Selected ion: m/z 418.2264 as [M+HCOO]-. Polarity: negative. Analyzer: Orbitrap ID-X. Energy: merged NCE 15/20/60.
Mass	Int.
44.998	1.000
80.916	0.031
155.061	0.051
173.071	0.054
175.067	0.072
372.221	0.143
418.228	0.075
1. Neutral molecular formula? C20H28FN5O
2. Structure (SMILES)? CCCN1CCC(CNC(=O)NCc2ccc(-n3ccnc3C)c(F)c2)C1
